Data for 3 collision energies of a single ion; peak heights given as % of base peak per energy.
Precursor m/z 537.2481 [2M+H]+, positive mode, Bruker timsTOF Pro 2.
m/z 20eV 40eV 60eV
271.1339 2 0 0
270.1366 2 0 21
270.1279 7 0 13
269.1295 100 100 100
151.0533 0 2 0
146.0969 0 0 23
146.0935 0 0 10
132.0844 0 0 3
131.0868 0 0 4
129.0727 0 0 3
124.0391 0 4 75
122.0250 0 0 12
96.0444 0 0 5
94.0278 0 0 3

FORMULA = C16H16N2O2
SMILES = O=C(c1cncc(O)c1)N1CCC(c2ccccc2)C1
